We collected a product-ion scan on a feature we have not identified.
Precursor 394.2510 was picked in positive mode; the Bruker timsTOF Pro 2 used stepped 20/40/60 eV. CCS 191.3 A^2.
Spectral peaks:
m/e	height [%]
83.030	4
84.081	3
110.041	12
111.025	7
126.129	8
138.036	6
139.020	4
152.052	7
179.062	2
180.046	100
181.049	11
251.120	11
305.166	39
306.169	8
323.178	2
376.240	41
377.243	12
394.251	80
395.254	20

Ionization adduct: [M+H]+
Determine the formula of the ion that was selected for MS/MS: C21H33FN3O3+
Fragment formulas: 376.240 C21H31FN3O2+, 305.166 C17H22FN2O2+, 180.046 C9H7FNO2+
m/z 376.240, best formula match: C21H31FN3O2+
Molecular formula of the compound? C21H32FN3O3
RDBE: 7
Give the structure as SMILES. C(C)C1CN(C(=O)c2cc(NC(C)=O)ccc2F)C(CC)CN1CC(C)(C)O
